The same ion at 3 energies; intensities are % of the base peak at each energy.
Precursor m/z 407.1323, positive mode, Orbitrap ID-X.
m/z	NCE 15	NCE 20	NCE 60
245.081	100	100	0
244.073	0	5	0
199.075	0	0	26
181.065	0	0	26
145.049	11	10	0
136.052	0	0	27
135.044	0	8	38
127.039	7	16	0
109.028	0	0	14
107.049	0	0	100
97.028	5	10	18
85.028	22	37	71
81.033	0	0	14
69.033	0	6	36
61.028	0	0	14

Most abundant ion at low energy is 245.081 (C14H13O4+); at high energy it is 107.049 (C7H7O+).
{"adduct": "[M+H]+", "fragments": "245.081 C14H13O4+; 199.075 C13H11O2+; 181.065 C13H9O+; 145.049 C6H9O4+; 136.052 C8H8O2+; 135.044 C8H7O2+; 127.039 C6H7O3+; 109.028 C6H5O2+", "formula": "C20H22O9", "np_class": "Shikimates and Phenylpropanoids > Stilbenoids", "name": "Astringin", "smiles": "OCC1OC(Oc2cc(O)cc(C=Cc3ccc(O)c(O)c3)c2)C(O)C(O)C1O", "main_genus": "Picea"}
